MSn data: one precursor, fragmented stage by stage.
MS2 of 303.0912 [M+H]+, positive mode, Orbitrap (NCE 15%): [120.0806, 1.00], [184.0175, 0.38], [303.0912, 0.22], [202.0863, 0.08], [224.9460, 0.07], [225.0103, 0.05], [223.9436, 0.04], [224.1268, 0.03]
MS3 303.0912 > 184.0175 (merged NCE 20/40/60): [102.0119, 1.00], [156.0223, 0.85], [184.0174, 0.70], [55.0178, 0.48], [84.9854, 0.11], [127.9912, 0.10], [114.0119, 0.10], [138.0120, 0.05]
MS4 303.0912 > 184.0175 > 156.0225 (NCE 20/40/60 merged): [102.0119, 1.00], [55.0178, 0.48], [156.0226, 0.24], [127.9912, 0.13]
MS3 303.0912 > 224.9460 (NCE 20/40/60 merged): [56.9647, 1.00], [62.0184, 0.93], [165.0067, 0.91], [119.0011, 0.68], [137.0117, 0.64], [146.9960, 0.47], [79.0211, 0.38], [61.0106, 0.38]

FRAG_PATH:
C14H15N4O2S+ -(C8H9N)-> C6H6N3O2S+ -(CO)-> C5H6N3OS+
{"formula": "C14H14N4O2S", "smiles": "Cc1ccc(N2CC(C(=O)Nc3nncs3)CC2=O)cc1"}
